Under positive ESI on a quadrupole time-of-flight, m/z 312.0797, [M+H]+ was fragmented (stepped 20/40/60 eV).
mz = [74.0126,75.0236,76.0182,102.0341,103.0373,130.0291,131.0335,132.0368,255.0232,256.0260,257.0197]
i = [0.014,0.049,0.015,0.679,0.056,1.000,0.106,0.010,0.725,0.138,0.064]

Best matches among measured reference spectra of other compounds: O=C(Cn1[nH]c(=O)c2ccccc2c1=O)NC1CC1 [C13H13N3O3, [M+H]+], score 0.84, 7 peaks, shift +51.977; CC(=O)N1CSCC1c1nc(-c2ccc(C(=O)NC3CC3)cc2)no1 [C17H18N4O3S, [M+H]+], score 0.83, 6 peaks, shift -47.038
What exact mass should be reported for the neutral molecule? 311.0728
Which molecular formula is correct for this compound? C16H13N3O2S
MS2 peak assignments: 255.0232 C13H7N2O2S+; 130.0291 C8H4NO+; 102.0341 C7H4N+; 75.0236 C6H3+
RDBE: 12
Candidate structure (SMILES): C1CC1NC(=O)c1ccsc1NC(=O)c1cccc(C#N)c1
